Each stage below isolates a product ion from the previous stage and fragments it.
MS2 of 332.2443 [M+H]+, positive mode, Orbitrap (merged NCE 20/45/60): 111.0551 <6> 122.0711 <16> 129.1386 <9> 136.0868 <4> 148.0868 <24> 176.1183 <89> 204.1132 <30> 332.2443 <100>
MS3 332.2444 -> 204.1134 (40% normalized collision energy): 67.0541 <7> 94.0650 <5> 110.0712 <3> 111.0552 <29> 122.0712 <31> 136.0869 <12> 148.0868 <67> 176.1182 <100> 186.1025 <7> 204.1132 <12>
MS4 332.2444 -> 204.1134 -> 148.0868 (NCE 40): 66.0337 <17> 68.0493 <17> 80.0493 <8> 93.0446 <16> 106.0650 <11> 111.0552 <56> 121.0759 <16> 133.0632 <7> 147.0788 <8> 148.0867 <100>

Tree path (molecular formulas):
C18H30N5O+ -(C7H16N2)-> C11H14N3O+ -(C3H4O)-> C8H10N3+
1. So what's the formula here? C18H29N5O
2. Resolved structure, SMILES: CCCN1CCN(C(=O)C2CCCN(c3nccc(C)n3)C2)CC1
3. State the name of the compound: 4-METHYL-2-[3-(4-PROPYLPIPERAZINE-1-CARBONYL)PIPERIDIN-1-YL]PYRIMIDINE
